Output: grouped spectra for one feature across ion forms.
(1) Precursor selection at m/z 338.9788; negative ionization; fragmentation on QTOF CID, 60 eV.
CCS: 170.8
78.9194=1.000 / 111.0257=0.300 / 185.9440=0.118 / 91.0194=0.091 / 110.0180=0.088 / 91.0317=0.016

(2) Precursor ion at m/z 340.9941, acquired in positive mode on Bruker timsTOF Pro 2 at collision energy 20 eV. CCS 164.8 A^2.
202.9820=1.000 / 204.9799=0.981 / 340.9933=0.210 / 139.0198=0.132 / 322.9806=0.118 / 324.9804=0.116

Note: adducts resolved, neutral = 339.9861 from 338.9788 as [M-H]-, 339.9868 from 340.9941 as [M+H]+.
What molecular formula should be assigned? C13H10BrFN2O3
Assign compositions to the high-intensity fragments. from the [M+H]+ precursor, 322.9806 C13H9BrFN2O2+, 139.0198 C7H4FO2+
2D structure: Cn1cc(Br)c(=O)c(NC(=O)c2ccc(O)cc2F)c1
